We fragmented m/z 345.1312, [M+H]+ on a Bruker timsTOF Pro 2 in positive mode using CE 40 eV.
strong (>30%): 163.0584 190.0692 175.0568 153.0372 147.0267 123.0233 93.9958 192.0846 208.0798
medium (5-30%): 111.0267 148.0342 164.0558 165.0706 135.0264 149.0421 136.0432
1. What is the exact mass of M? 344.1228
2. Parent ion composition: C15H25N2O3S2+
3. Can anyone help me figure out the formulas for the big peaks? 208.0798 C11H14NOS+, 192.0846 C11H14NS+, 190.0692 C11H12NS+, 175.0568 C11H11S+, 163.0584 C10H11S+, 153.0372 C8H9OS+, 147.0267 C9H7S+, 93.9958 CH4NO2S+
4. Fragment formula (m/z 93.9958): CH4NO2S+
5. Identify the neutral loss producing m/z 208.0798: C4H11NO2S
6. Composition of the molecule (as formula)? C15H24N2O3S2
7. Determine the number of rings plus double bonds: 5
8. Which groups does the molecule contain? sulfonamide, piperidine, thiophene
9. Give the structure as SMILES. C(C)(C)N(C)S(=O)(=O)N1CCC2(CC1)OCCc1ccsc12
